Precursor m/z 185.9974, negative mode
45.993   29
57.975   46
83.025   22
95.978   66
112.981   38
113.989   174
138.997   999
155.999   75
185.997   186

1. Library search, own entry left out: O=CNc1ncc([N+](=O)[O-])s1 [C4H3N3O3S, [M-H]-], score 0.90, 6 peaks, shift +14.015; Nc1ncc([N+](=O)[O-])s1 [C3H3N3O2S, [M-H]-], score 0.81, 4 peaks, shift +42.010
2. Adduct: [M-H]-
3. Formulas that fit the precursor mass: C4H7ClFNO4 (-0.5 ppm), C8HF4N (+0.9 ppm), C3H7F2N3S2 (-1.4 ppm), C5H5N3O3S (-2.6 ppm)
4. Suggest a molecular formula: C5H5N3O3S
5. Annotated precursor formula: C5H4N3O3S-
6. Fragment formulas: 155.999 C5H4N2O2S-, 138.997 C5H3N2OS-, 113.989 C3H2N2OS-, 112.981 C3HN2OS-, 95.978 C3N2S-
7. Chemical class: Organonitrogen compounds / N-arylamides
8. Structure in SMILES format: CC(=O)Nc1ncc([N+](=O)[O-])s1
9. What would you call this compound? Nithiamide
10. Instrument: Orbitrap ID-X
11. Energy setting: 20% (normalized)
